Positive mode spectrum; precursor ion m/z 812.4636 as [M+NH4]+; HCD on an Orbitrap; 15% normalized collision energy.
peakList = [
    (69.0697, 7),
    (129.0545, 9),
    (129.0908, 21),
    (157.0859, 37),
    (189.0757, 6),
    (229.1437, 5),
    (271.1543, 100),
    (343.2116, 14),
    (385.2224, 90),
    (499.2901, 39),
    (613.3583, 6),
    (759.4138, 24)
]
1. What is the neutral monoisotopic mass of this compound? 794.4300
2. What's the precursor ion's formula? C38H70NO17+
3. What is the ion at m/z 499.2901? C26H43O9+
4. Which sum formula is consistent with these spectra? C38H66O17
5. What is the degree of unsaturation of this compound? 6
6. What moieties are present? ester; alcohol
7. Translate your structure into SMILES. CCC(C)C(OC(C)=O)C(=O)OC(C(=O)OC(C(=O)OC(C(=O)OC(C(=O)OCC(O)C(O)C(O)C(O)CO)C(C)CC)C(C)CC)C(C)CC)C(C)CC
